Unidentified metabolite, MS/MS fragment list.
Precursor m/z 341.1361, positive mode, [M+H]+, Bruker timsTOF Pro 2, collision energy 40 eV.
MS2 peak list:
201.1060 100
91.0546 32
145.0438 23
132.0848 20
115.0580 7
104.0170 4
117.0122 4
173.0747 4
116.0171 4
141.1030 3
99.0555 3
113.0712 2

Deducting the [M+H]+ adduct from the precursor gives 341.1361 - 1.0073 = 340.1288 Da.
67 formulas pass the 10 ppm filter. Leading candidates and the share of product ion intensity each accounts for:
C11H19F3N6OS -1.4 ppm, 100%
C16H24N2O2S2 +2.7 ppm, 100%
C12H24N2O7S -4.7 ppm, 85%
C13H22F2N2O4S +5.8 ppm, 100%
Equal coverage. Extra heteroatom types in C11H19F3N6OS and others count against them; C16H24N2O2S2 stands (+2.7 ppm, RDBE 6).
Fragment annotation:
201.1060 C9H17N2OS+, loss of C7H8OS
145.0438 C5H9N2OS+, loss of C11H16OS
132.0848 C6H14NS+, loss of C10H11NO2S
117.0122 C3H5N2OS+, loss of C13H20OS
115.0580 C6H11S+, loss of C10H14N2O2S
104.0170 C3H6NOS+, loss of C13H19NOS
91.0546 C7H7+, loss of C9H18N2O2S2; benzyl/tropylium
Explained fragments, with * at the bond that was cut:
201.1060 *CCNC(=O)N1CCSC(CC)C1
145.0438 *NC(=O)N1CCSC(*)C1
132.0848 *N1CCSC(CC)C1
115.0580 *CCSC(C*)CC
The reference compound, CCC1CN(C(=O)NCCS(=O)Cc2ccccc2)CCS1, has the formula C16H24N2O2S2.
